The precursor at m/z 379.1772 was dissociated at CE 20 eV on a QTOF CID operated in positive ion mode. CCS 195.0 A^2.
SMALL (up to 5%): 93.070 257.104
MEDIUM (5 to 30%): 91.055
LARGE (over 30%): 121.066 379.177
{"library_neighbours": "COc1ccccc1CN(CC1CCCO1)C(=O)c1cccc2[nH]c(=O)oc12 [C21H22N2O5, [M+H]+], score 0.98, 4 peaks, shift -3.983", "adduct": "[M+H]+", "neutral_mass": "378.1692", "candidate_formulas": "C21H22N4O3 (+1.9 ppm), C19H19FN8 (-4.6 ppm), C18H26N4O3S (-7.0 ppm), C13H23FN6O6 (+9.6 ppm); 88 CHNOPSFCl formulas within 10 ppm", "formula": "C21H22N4O3", "rdbe": "13", "groups": "amide; methoxy; tertiary amine; benzene ring; piperazine", "smiles": "COc1ccccc1CN1CCN(C(=O)c2cccc(-c3nnco3)c2)CC1"}
